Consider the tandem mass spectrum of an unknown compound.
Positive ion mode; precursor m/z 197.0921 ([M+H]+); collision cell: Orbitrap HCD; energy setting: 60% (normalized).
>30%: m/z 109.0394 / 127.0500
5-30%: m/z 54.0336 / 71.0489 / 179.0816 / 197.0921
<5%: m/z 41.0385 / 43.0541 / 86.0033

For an [M+H]+ ion, the uncharged species has mass 197.0921 - 1.0073 = 196.0848 Da.
Only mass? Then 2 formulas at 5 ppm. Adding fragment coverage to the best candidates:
C9H12N2O3 +0.2 ppm, 98%
C7H14F2N2S +1.3 ppm, 10%
Second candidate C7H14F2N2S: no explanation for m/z 109.0394. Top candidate C9H12N2O3: C5H5N2O+.
Fragment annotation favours C9H12N2O3, with a +0.2 ppm error and RDBE of 5.
Given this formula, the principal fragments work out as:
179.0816 C9H11N2O2+, loss of water (H2O)
127.0500 C5H7N2O2+, loss of C4H6O
109.0394 C5H5N2O+, loss of C4H8O2
71.0489 C4H7O+, loss of C5H6N2O2
43.0541 C3H7+, loss of C6H6N2O3
Note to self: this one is Cn1nc(C(=O)O)cc1C1CCCO1, C9H12N2O3.
